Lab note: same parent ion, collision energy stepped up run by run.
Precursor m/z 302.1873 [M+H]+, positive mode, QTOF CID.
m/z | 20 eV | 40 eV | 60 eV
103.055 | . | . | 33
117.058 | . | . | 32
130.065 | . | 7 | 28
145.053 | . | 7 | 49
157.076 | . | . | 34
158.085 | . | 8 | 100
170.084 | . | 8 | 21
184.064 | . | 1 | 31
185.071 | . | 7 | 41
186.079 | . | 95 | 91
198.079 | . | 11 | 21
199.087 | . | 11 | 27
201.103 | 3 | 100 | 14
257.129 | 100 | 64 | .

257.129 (C15H17N2O2+) is most intense at low collision energy but is overtaken by 158.085 (C10H10N2+) at high collision energy.
Question: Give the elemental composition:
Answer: C17H23N3O2
Question: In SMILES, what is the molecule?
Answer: COc1cccc2c(N3CCOC(CN(C)C)C3)nccc12
